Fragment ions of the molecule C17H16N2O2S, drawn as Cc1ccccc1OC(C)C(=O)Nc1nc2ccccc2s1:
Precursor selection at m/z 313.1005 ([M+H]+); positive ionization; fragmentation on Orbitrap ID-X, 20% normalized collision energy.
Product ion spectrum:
{"moz": [135.0804, 150.0248, 151.0324, 177.0482, 205.0430, 206.0510, 313.0978], "h": [10, 4, 22, 62, 4, 13, 100], "ion": ["C9H11O+", "C7H6N2S+", "C7H7N2S+", "C9H9N2S+", "C10H9N2OS+", "C10H10N2OS+", ""]}
